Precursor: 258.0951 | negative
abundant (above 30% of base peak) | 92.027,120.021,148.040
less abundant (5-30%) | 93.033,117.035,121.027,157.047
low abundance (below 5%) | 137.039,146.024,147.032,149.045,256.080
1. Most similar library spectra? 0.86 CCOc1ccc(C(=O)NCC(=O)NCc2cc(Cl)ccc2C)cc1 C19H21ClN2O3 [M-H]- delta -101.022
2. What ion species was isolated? [M-H]-
3. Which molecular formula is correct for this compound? C12H15F2NO3
4. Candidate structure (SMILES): CC(O)CNC(=O)c1ccc(OCC(F)F)cc1
5. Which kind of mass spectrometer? Bruker timsTOF Pro 2
6. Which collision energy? 40 eV
7. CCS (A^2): 160.9
